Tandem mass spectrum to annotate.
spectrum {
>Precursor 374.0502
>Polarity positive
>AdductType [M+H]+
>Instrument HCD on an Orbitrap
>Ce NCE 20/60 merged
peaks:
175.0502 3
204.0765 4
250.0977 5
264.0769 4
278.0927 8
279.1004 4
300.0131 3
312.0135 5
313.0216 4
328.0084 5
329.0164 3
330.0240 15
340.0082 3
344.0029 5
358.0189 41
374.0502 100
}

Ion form [M+H]+; neutral M computed as 374.0502 - 1.0073 = 373.0429.
The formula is C17H16BrN3O2 (+0.9 ppm, RDBE 11).
Working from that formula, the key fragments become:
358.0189 C16H13BrN3O2+, loss of CH4
344.0029 C15H11BrN3O2+, loss of C2H6
330.0240 C15H13BrN3O+, loss of C2H4O
328.0084 C15H11BrN3O+, loss of C2H6O
278.0927 C16H12N3O2+, loss of CH5Br
Compound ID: EBE-A22; molecular formula C17H16BrN3O2; SMILES COc1cc2ncnc(N(C)c3cccc(Br)c3)c2cc1OC
